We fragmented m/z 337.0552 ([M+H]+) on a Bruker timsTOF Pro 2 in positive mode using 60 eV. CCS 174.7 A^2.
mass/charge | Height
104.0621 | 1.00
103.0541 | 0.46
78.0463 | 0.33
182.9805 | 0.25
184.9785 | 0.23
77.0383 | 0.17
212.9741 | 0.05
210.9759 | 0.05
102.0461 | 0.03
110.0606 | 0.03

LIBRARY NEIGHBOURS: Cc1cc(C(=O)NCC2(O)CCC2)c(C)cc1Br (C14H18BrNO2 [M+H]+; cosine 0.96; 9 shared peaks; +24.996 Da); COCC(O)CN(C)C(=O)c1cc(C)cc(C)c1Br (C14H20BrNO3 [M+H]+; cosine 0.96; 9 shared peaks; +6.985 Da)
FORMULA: C15H17BrN2O2
DIAGNOSTIC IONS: 77.0383 = phenyl
SMILES: Cc1cc(C(=O)NCc2nc(C)c(C)o2)c(C)cc1Br
